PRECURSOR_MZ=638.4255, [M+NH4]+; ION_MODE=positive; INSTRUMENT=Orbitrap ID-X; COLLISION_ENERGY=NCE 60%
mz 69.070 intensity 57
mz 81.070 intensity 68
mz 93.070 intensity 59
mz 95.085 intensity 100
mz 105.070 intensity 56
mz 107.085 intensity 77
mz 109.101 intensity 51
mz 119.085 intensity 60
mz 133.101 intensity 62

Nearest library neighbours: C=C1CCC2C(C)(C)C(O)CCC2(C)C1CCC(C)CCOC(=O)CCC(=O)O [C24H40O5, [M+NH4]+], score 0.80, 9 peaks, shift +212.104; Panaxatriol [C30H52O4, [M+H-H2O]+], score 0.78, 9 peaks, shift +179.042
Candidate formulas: C35H56O9 (-1.2 ppm), C28H53FN6O8 (+1.3 ppm), C26H58F2N6O4S2 (-2.0 ppm); 136 CHNOPSFCl formulas within 5 ppm
Identify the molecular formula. C35H56O9
m/z 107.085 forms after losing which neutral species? C27H49NO9
Ontology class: Steroidal glycosides
Contained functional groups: carboxylic acid, alcohol, glycoside, steroid-type tetracycle
Write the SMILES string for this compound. CC(=CCCC(C)C1CC(O)C2(C)C3CCC4C(C)(C)C(OC5OCC(O)C(O)C5O)CCC45CC35CC(O)C12C)C(=O)O
